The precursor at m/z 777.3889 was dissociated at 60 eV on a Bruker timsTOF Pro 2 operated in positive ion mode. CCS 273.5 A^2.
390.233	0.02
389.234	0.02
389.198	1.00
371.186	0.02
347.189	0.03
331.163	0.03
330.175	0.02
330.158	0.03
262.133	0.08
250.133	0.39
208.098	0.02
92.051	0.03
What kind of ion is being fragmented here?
[2M+H]+
Neutral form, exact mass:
388.1899
Anyone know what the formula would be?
C23H24N4O2
Which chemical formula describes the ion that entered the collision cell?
C46H49N8O4+
Assign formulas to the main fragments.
389.198 C23H25N4O2+; 262.133 C17H16N3+; 250.133 C16H16N3+
Structure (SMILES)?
CC(=O)N1CCC(C(=O)Nc2cc(-c3ccc(C)cc3)nn2-c2ccccc2)C1
